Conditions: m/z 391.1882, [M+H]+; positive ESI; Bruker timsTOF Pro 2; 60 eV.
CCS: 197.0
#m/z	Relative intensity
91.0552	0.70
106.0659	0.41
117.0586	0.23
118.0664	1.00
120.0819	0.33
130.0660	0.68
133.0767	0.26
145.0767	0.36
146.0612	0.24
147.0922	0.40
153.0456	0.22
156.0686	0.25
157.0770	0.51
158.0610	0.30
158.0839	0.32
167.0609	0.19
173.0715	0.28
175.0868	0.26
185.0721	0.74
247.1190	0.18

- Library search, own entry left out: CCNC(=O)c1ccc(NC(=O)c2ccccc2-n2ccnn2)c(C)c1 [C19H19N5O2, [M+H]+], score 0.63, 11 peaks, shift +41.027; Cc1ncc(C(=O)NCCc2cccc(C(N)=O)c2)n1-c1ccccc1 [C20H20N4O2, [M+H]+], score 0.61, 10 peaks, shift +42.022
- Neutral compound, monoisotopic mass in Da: 390.1804
- Formula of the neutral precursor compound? C21H22N6O2
- Write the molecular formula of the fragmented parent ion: C21H23N6O2+
- Identify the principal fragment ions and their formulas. 185.0721 C11H9N2O+; 157.0770 C10H9N2+; 130.0660 C9H8N+; 118.0664 C8H8N+; 91.0552 C7H7+
- Deduced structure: c1cc2c(cc1NC(=O)c1cn(-c3cccc(C)c3)nn1)N(C(=O)NCC)CC2
